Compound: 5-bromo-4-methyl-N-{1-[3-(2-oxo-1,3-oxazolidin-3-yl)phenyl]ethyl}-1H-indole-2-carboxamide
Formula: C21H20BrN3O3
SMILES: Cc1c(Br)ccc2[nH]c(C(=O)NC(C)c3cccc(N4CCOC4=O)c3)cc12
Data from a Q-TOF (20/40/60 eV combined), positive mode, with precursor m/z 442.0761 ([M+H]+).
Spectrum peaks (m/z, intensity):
117.058,4 [C8H7N+] 118.066,13 [C8H8N+] 130.066,5 [C9H8N+] 131.074,16 [C9H9N+] 146.097,12 [C10H12N+] 190.087,100 [C11H12NO2+] 209.992,8 [C9H9BrN+] 252.997,5 [C10H10BrN2O+]
CCS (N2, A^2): 198.6
